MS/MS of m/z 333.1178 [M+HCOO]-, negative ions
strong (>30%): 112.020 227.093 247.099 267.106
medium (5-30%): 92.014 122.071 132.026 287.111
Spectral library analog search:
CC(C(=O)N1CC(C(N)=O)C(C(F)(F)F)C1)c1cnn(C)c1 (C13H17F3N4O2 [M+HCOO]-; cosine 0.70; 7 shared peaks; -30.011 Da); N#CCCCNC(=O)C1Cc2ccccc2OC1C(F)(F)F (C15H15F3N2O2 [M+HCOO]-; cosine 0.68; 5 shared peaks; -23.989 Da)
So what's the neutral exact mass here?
288.1198
Candidate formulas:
C12H15F3N4O (-0.7 ppm), C11H22F2O4S (-3.8 ppm), C11H19F3O5 (+4.0 ppm), C8H17N8O2P (-5.6 ppm), C14H24O2S2 (-7.5 ppm); 34 CHNOPSFCl formulas within 10 ppm
What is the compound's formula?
C12H15F3N4O
Identify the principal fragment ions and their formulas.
267.106 C12H13F2N4O-; 227.093 C12H11N4O-; 112.020 C5H3FNO-
Annotated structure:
Cc1cc(N2CC(C(N)=O)C(C(F)(F)F)C2)nc(C)n1
MS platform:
Bruker timsTOF Pro 2
Collision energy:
20 eV
Collision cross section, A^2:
184.6
